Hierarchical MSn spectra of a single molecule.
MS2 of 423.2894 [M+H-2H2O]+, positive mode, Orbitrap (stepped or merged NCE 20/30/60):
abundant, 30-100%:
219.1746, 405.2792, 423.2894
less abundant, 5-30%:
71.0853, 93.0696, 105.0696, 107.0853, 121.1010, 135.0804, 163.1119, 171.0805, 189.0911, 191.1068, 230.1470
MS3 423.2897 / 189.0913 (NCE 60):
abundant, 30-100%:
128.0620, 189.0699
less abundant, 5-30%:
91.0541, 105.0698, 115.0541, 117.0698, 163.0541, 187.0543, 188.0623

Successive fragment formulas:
C28H39O3+, minus C16H26O gives C12H13O2+
FORMULA	C28H42O5
SMILES	CC(C)C(C)C(O)C1CC23CC(=O)C4(O)C(=C2CCC3C1C)C=CC1(O)CC(O)CCC14C
NAME	3,5,9,23-Tetrahydroxy-18,22-cycloergosta-6,8(14)-dien-11-one
MAIN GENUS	Aspergillus
